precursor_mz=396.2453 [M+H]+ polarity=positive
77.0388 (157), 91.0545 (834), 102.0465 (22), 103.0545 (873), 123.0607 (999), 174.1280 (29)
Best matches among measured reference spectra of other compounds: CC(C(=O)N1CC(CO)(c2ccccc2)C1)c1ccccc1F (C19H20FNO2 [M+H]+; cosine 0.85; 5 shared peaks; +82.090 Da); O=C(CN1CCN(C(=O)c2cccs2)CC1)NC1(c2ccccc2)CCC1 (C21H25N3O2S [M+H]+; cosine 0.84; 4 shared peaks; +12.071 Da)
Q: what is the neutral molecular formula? C24H30FN3O
Which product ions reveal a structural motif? 91.0545 = benzyl/tropylium; 77.0388 = phenyl
Proposed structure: CC(c1ccccc1F)N(C(=O)NC1CCN(Cc2ccccc2)CC1)C1CC1
MS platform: Bruker timsTOF Pro 2
Collision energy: 60 eV
Collision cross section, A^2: 193.6
